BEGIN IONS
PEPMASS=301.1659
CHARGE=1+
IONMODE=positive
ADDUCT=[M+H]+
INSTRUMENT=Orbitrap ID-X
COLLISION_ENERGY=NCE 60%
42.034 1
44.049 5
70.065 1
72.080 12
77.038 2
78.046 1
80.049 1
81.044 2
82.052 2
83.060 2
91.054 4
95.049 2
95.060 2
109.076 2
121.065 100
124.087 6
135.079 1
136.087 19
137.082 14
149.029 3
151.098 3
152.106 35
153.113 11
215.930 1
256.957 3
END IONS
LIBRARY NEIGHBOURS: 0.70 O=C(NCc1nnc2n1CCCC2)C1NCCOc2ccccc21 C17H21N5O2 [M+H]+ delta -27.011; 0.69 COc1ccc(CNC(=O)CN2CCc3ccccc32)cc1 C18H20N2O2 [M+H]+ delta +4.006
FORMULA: C16H20N4O2
FRAGMENTS: 153.113 C7H13N4+, 152.106 C7H12N4+, 137.082 C6H9N4+, 136.087 C7H10N3+, 121.065 C8H9O+
DIAGNOSTIC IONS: 121.065 = methoxybenzyl, 91.054 = benzyl/tropylium, 77.038 = phenyl
SMILES: O=C(Cc1ccc(OC)cc1)NCc1ccnc(N(C)C)n1
